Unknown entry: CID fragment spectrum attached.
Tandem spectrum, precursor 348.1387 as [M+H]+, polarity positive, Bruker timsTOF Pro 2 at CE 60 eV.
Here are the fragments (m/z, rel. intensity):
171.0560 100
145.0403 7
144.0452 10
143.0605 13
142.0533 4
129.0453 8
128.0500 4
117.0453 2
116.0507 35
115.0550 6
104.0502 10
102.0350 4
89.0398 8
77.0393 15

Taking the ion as [M+H]+, the neutral mass is 348.1387 - 1.0073 = 347.1314 Da.
Elemental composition C17H21N3O3S (+3.1 ppm, RDBE 9), picked from 72 formulas within 10 ppm.
The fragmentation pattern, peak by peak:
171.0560 C10H7N2O+, loss of C7H15NO2S
145.0403 C8H5N2O+, loss of C9H17NO2S
143.0605 C9H7N2+, loss of C8H15NO3S
128.0500 C9H6N+, loss of C8H16N2O3S
104.0502 C7H6N+, loss of C10H16N2O3S
77.0393 C6H5+, loss of C11H17N3O3S; phenyl
Give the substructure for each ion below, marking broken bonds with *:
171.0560 *C(=O)c1cnn(-c2ccccc2)c1
143.0605 *c1cnn(-c2ccccc2)c1
77.0393 *c1ccccc1
Correct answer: CS(=O)(=O)CC1CCCN(C(=O)c2cnn(-c3ccccc3)c2)C1 with formula C17H21N3O3S
